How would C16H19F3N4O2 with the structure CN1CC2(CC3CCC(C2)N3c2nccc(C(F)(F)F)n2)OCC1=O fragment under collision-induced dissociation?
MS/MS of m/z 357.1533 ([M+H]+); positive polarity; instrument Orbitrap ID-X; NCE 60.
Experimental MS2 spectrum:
44.0493;27% 67.0539;27% 72.0441;26% 79.0539;25% 93.0696;11% 95.0853;10% 98.0598;22% 105.0696;100% 123.0258;11% 126.0546;38% 136.1118;22% 140.0452;10% 164.0429;55% 176.0430;45% 202.0586;32% 214.0587;22% 226.0589;37% 240.0752;11% 242.0900;18% 268.1061;20%
